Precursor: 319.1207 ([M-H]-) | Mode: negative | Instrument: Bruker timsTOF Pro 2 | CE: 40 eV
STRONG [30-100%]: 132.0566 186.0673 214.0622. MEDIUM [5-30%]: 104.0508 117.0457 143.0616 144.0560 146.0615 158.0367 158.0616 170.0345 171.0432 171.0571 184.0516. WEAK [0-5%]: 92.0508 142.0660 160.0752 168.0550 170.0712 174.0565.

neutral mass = 320.1273
fragments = 214.0622 C11H8N3O2-, 186.0673 C10H8N3O-, 184.0516 C10H6N3O-, 158.0616 C10H8NO-, 132.0566 C7H6N3-
formula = C18H16N4O2
rdbe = 13
smiles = O=C(Nc1ccc2c[nH]nc2c1)C1CC(=O)N(c2ccccc2)C1
name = N-(2H-indazol-6-yl)-5-oxo-1-phenylpyrrolidine-3-carboxamide
